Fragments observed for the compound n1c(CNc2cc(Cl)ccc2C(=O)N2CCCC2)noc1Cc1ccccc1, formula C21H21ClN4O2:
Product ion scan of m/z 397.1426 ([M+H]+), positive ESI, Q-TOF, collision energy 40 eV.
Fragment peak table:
INTENSE [above 30% of base peak]:
166.0061
MODERATE [5-30%]:
84.0815 91.0547 168.0217 180.0330
FAINT [below 5%]:
208.0278 237.0795
Ion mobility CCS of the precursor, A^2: 186.6
